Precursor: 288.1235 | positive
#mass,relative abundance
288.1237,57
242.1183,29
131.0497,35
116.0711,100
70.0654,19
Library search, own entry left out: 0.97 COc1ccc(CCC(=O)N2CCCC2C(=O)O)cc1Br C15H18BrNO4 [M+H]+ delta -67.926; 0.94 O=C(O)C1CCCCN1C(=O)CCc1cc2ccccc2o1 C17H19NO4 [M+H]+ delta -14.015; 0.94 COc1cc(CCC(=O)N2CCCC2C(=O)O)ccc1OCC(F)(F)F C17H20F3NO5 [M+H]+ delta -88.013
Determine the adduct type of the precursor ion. [M+H]+
Candidate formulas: C8H19ClFN5O3 (+0.6 ppm), C16H17NO4 (+1.6 ppm), C11H18ClN5O2 (+4.6 ppm); 30 CHNOPSFCl formulas within 10 ppm
What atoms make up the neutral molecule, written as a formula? C16H17NO4
Exercise: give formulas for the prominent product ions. 242.1183 C15H16NO2+; 131.0497 C9H7O+; 116.0711 C5H10NO2+
Loss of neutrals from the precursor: CH2O2 (formic acid (or H2O + CO)) to 242.1183
What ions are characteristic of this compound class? 70.0654 = pyrrolinium (proline/pyrrolidine immonium)
What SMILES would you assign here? O=C(O)C1CCCN1C(=O)CCc1cc2ccccc2o1
Name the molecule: 1-[3-(1-benzofuran-2-yl)propanoyl]pyrrolidine-2-carboxylic acid
Which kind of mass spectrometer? Bruker timsTOF Pro 2
CE: 20 eV
Collision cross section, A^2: 165.1
